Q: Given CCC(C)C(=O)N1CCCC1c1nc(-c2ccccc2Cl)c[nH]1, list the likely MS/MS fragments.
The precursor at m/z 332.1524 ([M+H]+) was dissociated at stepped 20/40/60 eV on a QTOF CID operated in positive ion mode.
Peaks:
**dominant (>30%)** 231.0696 [C13H12ClN2+], 332.1534 [C18H23ClN3O+]
**intermediate (5-30%)** 117.0579, 179.0381 [C9H8ClN2+], 216.0459, 248.0957 [C13H15ClN3+]
**minor (<5%)** 125.0158 [C7H6Cl+], 152.0269, 181.0773, 191.0379 [C10H8ClN2+], 195.0929, 229.0540 [C13H10ClN2+]
